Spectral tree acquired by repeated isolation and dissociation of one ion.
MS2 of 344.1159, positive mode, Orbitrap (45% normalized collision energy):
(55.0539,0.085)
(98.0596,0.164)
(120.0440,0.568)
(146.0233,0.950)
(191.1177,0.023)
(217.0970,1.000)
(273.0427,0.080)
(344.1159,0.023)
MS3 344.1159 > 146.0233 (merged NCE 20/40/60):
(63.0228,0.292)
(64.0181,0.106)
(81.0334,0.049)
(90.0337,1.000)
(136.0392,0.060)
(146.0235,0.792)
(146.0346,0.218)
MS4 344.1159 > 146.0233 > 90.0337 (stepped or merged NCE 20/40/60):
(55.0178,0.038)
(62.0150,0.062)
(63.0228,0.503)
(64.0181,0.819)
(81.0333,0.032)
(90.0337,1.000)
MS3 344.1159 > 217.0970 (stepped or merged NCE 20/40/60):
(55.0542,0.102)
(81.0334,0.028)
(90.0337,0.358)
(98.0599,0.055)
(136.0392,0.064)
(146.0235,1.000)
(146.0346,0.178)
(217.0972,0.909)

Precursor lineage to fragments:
C18H19ClN3O2+ -(C10H15ClN2)-> C8H4NO2+ -(C2O2)-> C6H4N+
C18H19ClN3O2+ -(C6H6ClN)-> C12H13N2O2+
1. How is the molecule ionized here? [M+H]+
2. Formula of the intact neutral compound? C18H18ClN3O2
3. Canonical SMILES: O=C(Nc1ccc(C(=O)N2CCCC2)cc1)Nc1cccc(Cl)c1
4. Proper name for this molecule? N-(3-chlorophenyl)-N'-[4-(1-pyrrolidinylcarbonyl)phenyl]urea
